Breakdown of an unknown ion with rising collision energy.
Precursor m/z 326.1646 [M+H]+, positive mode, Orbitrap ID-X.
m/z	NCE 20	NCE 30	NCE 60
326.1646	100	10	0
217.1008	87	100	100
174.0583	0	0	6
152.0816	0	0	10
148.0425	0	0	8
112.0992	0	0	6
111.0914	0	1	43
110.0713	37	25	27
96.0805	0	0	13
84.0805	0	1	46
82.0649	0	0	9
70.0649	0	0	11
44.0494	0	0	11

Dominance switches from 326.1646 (C14H24N5O2S+) to 217.1008 (C9H17N2O2S+) across the collision energy range.
Question: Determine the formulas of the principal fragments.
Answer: 217.1008 C9H17N2O2S+, 111.0914 C6H11N2+, 110.0713 C5H8N3+, 96.0805 C6H10N+, 84.0805 C5H10N+, 70.0649 C4H8N+, 44.0494 C2H6N+
Question: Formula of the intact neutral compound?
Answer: C14H23N5O2S
Question: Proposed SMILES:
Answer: n1nc(CN2CCCC(NS(=O)(=O)C3CC3)C2)n2c1CCC2
Question: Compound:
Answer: N-[1-({5H,6H,7H-pyrrolo[2,1-c][1,2,4]triazol-3-yl}methyl)piperidin-3-yl]cyclopropanesulfonamide
